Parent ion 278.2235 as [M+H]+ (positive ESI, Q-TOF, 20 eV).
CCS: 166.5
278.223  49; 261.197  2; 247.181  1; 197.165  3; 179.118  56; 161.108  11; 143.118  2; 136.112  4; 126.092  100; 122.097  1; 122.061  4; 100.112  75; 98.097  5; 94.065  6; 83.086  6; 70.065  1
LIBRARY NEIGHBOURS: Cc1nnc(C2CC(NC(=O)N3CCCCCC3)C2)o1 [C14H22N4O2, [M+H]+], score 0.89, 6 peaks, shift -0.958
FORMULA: C16H27N3O
PRECURSOR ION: C16H28N3O+
FRAGMENTS: 179.118 C10H15N2O+; 161.108 C10H13N2+; 126.092 C7H12NO+; 100.112 C6H14N+; 94.065 C6H8N+
GROUPS: urea
NAME: N-[4-(1-methyl-1H-pyrrol-2-yl)butan-2-yl]azepane-1-carboxamide
SMILES: CC(CCc1cccn1C)NC(=O)N1CCCCCC1
